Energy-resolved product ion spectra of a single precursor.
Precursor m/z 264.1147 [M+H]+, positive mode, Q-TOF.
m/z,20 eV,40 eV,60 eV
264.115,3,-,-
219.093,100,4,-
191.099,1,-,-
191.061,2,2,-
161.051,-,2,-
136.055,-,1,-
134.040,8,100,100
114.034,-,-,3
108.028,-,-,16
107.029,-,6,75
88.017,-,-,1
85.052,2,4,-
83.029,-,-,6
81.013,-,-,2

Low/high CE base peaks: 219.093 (C12H12FN2O+) / 134.040 (C8H5FN+).
Q: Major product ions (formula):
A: 219.093 C12H12FN2O+; 134.040 C8H5FN+; 107.029 C7H4F+
Q: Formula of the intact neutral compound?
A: C13H14FN3O2
Q: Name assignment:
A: 4-[(2-cyano-4-fluorophenyl)methyl]morpholine-3-carboxamide
Q: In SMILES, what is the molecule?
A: N#Cc1cc(F)ccc1CN1CCOCC1C(N)=O
